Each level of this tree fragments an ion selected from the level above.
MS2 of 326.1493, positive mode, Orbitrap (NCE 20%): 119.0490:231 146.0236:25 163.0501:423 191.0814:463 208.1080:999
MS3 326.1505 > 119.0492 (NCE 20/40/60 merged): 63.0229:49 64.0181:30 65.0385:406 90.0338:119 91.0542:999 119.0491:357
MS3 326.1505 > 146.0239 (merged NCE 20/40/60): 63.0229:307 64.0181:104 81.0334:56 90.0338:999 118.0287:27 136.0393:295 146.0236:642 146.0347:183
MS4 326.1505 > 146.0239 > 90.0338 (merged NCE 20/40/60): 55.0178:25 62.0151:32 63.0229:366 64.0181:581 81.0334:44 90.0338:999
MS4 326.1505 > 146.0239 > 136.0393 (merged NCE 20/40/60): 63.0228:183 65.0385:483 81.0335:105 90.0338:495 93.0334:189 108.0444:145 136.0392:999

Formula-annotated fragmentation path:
C18H20N3O3+ -(C10H13N3O2)-> C8H7O+
C18H20N3O3+ -(C10H16N2O)-> C8H4NO2+ -(C2O2)-> C6H4N+
Name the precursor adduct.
[M+H]+
Q: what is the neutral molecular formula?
C18H19N3O3
Assigned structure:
CN(C)C(=O)c1cccc(NC(=O)NC2COc3ccccc32)c1
